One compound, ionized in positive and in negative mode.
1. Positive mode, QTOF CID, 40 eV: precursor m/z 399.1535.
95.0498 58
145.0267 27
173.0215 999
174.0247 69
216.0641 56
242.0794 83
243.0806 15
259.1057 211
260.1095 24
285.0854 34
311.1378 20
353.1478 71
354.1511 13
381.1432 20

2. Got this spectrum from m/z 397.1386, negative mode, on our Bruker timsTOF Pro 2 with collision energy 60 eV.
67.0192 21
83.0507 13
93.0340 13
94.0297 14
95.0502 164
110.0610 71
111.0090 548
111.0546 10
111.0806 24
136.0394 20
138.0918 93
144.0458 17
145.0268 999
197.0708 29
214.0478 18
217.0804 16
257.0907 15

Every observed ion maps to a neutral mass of 398.1462 from 399.1535 as [M+H]+, 398.1459 from 397.1386 as [M-H]-.
Formula	C19H21F3N2O4
Fragments	from the [M-H]- precursor, 145.0268 C7H4F3-, 138.0918 C8H12NO-, 111.0090 C5H3O3-, 110.0610 C6H8NO-, 95.0502 C6H7O-
Smiles	O=C(CC1(C(=O)O)CCC1)N1CCN(C(=O)c2cccc(C(F)(F)F)c2)CC1
